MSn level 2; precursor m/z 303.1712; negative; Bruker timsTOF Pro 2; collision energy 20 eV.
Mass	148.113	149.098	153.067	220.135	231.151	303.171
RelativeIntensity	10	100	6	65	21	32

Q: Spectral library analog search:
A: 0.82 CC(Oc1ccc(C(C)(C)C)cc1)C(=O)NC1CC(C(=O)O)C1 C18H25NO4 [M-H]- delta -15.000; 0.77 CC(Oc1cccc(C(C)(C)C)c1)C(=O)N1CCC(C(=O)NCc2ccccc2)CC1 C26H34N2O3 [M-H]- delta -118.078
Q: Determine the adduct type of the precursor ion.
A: [M-H]-
Q: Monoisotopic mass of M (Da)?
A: 304.1787
Q: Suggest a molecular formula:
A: C17H24N2O3
Q: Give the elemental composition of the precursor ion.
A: C17H23N2O3-
Q: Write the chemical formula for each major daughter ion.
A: 231.151 C14H19N2O-, 220.135 C13H18NO2-, 149.098 C10H13O-
Q: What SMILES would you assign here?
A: Cc1ccc(C(C)C)c(OC(C)C(=O)NC2CNC(=O)C2)c1
